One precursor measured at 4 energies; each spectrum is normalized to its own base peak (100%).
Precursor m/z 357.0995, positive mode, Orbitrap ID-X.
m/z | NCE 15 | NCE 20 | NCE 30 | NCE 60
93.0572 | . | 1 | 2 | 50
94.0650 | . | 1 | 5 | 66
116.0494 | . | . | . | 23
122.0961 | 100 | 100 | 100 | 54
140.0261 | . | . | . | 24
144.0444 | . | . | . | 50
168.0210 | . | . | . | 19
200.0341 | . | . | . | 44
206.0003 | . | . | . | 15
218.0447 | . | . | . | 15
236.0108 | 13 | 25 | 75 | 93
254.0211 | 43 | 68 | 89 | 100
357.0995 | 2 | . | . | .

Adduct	[M+H]+
Formula	C19H17ClN2O3
Smiles	c1ccc(Cl)c2c(O)c(C(=O)N(CC)c3ccccc3)c(=O)n(C)c12
Name	Laquinimod
